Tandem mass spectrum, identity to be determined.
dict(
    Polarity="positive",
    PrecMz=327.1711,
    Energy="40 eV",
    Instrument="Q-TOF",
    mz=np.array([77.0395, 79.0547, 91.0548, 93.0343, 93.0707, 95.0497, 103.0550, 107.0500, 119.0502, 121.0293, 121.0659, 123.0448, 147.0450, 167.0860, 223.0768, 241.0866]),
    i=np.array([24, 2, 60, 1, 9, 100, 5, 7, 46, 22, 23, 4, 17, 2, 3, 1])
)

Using [M+H]+, the arithmetic 327.1711 - 1.0073 gives 326.1638 Da for M.
Within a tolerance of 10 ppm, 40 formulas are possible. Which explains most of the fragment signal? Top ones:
C19H22N2O3 +2.4 ppm, 100%
C14H23ClN6O +5.0 ppm, 99%
C13H23N6O2P +5.6 ppm, 99%
C12H19FN8O2 +7.1 ppm, 100%
Rather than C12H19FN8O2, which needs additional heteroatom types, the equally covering C19H22N2O3 is selected (+2.4 ppm, RDBE 10).
Product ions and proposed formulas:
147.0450 C9H7O2+, loss of C10H16N2O
121.0659 C8H9O+, loss of C11H14N2O2
121.0293 C7H5O2+, loss of C12H18N2O
119.0502 C8H7O+, loss of C11H16N2O2
107.0500 C7H7O+, loss of C12H16N2O2
95.0497 C6H7O+, loss of C13H16N2O2
93.0707 C7H9+, loss of C12H14N2O3
91.0548 C7H7+, loss of C12H16N2O3
77.0395 C6H5+, loss of C13H18N2O3; phenyl
Taken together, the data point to O(CCOc1ccccc1C(=O)N1CCC(N)C1)c1ccccc1 (C19H22N2O3).
